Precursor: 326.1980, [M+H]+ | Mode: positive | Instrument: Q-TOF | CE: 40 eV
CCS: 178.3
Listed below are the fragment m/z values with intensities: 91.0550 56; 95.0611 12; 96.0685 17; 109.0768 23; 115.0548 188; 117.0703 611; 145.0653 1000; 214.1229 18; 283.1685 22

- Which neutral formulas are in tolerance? C18H23N5O (+1.4 ppm), C14H31NO5S (-4.8 ppm), C12H28ClN5O3 (+8.2 ppm); 22 CHNOPSFCl formulas within 10 ppm
- What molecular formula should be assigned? C18H23N5O
- What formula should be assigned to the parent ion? C18H24N5O+
- Annotate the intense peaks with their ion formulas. 145.0653 C10H9O+, 117.0703 C9H9+, 115.0548 C9H7+, 91.0550 C7H7+
- Give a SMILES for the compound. CN(C)C1CN(C(=O)c2cccc3c2CCC3)CC1n1ccnn1
